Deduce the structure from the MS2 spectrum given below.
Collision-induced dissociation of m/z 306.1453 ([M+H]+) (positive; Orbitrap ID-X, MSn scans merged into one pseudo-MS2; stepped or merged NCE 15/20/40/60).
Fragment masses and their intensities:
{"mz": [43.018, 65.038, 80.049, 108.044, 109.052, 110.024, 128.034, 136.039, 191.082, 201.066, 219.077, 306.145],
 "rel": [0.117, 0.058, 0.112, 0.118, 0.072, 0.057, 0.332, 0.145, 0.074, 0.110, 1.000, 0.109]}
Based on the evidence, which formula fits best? C15H19N3O4. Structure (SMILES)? Cc1cc(C(=O)NCC(c2ccco2)N2CCOCC2)no1.
